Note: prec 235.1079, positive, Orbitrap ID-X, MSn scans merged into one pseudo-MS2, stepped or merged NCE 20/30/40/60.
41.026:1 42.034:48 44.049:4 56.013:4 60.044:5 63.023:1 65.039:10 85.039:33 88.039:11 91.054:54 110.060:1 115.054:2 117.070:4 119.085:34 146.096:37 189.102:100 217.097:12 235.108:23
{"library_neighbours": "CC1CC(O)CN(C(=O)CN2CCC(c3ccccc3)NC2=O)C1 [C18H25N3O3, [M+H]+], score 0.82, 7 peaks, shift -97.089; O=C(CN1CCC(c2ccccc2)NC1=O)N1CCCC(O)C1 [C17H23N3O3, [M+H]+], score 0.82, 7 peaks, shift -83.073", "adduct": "[M+H]+", "formula": "C12H14N2O3", "fragments": "189.102 C11H13N2O+, 91.054 C7H7+, 42.034 C2H4N+", "neutral_losses": "CH2O2 (formic acid (or H2O + CO)) to 189.102", "diagnostic_ions": "91.054 = benzyl/tropylium", "name": "2-(2-oxo-4-phenyl-1,3-diazinan-1-yl)acetic acid", "smiles": "c1ccccc1C1CCN(CC(=O)O)C(=O)N1"}
